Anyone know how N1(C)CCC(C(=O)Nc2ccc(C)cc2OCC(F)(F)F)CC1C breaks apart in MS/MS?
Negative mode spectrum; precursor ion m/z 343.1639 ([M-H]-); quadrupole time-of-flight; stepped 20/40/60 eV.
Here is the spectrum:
144.046 = 1000 "C9H6NO-" | 164.051 = 605 "C9H7FNO-" | 343.164 = 309 "C17H22F3N2O2-" | 148.041 = 95 "C8H6NO2-" | 323.158 = 81 "C17H21F2N2O2-" | 116.050 = 69 "C8H6N-" | 303.151 = 55 "C17H20FN2O2-"
Collision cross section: 182.7
